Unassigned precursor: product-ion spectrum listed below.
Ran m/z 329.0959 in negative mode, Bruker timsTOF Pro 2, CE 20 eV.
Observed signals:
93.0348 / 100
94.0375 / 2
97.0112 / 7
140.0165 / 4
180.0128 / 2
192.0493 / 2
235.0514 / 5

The [M-H]- assignment implies a neutral mass of 329.0959 + 1.0073 = 330.1032 Da.
74 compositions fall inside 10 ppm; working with C17H18N2O3S (-1.9 ppm; RDBE 10).
Interpretation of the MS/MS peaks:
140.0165 C6H6NOS-, loss of C11H11NO2
97.0112 C5H5S-, loss of C12H12N2O3
93.0348 C6H5O-, loss of C11H12N2O2S
Substructure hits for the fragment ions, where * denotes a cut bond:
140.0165 *NC(=O)c1ccc(C)s1
97.0112 *c1ccc(C)s1
93.0348 *Oc1ccccc1
The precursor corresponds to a C17H18N2O3S species with structure Cc1ccc(C(=O)NCC(=O)N2CC(Oc3ccccc3)C2)s1.
